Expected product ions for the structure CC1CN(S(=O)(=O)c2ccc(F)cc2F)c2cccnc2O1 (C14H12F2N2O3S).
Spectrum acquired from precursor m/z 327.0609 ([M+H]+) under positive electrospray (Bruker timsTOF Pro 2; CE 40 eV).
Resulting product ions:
| m/z | rel. int. | ion |
|---|---|---|
| 67.0416 | 3 | C4H5N+ |
| 80.0496 | 3 | C5H6N+ |
| 94.0290 | 6 | C5H4NO+ |
| 95.0369 | 100 | C5H5NO+ |
| 108.0446 | 3 | C6H6NO+ |
| 109.0525 | 35 | C6H7NO+ |
| 120.0446 | 7 | C7H6NO+ |
| 121.0403 | 13 |  |
| 122.0609 | 2 |  |
| 123.0684 | 9 | C7H9NO+ |
| 133.0766 | 6 |  |
| 149.0715 | 9 | C8H9N2O+ |
| 150.0796 | 33 |  |
CCS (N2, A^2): 164.0
